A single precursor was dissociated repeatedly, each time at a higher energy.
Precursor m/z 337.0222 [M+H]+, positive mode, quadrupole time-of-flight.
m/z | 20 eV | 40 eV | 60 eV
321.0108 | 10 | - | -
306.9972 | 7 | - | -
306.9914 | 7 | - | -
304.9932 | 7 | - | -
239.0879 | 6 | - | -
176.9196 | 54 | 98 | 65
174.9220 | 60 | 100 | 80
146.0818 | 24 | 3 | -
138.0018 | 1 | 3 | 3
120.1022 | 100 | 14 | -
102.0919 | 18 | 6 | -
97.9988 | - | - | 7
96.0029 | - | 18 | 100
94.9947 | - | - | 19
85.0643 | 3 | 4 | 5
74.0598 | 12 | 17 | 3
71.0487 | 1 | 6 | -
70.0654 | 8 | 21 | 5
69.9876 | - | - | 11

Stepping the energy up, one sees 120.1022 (C5H14NO2+) lose its lead to 96.0029 (C5H4S+).
FRAGMENTS: 174.9220 C5H4BrS+; 146.0818 C6H12NO3+; 120.1022 C5H14NO2+; 102.0919 C5H12NO+; 96.0029 C5H4S+; 94.9947 C5H3S+; 74.0598 C3H8NO+; 70.0654 C4H8N+
FORMULA: C11H17BrN2O3S
SMILES: COCCC(CO)NC(=O)NCc1ccc(Br)s1
NAME: 1-[(5-bromothiophen-2-yl)methyl]-3-(1-hydroxy-4-methoxybutan-2-yl)urea
